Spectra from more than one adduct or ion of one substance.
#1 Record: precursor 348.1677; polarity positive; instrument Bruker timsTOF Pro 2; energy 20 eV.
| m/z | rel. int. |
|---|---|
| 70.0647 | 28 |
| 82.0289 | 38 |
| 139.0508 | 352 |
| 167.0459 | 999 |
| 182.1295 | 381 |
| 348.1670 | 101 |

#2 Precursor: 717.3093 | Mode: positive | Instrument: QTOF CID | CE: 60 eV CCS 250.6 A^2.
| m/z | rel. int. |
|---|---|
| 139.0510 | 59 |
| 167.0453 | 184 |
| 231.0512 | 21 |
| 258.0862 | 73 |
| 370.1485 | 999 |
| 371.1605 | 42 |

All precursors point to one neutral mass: 347.1604 from 348.1677 as [M+H]+; 347.1600 from 717.3093 as [2M+Na]+.
Question: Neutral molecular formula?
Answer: C16H21N5O4
Question: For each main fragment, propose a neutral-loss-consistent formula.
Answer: from the [M+H]+ precursor, 182.1295 C9H16N3O+, 167.0459 C7H7N2O3+, 139.0508 C6H7N2O2+, 82.0289 C4H4NO+
Question: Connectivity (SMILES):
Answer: CC(C)c1nc(C2CCCN2C(=O)Cn2ccc(=O)n(C)c2=O)no1
